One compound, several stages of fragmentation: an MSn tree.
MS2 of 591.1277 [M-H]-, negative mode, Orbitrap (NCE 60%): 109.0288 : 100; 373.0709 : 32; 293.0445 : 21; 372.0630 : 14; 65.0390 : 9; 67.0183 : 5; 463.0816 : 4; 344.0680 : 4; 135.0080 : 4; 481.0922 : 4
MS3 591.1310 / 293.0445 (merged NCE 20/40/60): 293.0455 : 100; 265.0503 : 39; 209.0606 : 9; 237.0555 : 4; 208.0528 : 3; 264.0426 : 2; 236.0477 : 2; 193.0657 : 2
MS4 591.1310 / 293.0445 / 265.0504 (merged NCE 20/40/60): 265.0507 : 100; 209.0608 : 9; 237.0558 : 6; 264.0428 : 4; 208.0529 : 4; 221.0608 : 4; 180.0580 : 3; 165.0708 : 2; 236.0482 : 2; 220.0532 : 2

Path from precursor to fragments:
C34H23O10-, minus C17H14O5 gives C17H9O5-, minus CO gives C16H9O4-
Formula: C34H24O10
Class: Phenylpropanoids and polyketides > 2-arylbenzofuran flavonoids
Smiles: CC12CC(c3ccc(O)cc3O1)C13OC1(c1ccc(O)cc1O)Oc1cc(-c4cc5ccc(O)cc5o4)cc(O)c1C3C2=O
Name: Mulberrofuran q
Reported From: Morus alba, Morus mongolica
